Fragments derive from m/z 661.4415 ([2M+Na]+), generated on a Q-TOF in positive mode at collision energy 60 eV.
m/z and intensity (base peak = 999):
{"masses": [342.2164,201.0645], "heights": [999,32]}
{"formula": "C18H29N3O2", "smiles": "CCCC1CCCN(C(=O)CCc2c(C)nc(C)[nH]c2=O)CC1"}
